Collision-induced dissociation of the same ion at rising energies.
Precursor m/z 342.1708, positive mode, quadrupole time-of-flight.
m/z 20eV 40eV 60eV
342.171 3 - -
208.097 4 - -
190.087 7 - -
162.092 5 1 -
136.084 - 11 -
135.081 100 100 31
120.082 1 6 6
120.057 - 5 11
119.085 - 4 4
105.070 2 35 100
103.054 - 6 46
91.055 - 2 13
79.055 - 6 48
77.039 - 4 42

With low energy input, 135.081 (C9H11O+) is the prominent product ion; with high energy input, 105.070 (C8H9+) is.
ADDUCT	[M+H]+
FRAGMENTS	135.081 C9H11O+; 120.057 C8H8O+; 105.070 C8H9+; 103.054 C8H7+; 91.055 C7H7+; 79.055 C6H7+; 77.039 C6H5+
FORMULA	C20H23NO4
SMILES	COc1ccccc1C(C)NC(=O)CC(C)(C(=O)O)c1ccccc1
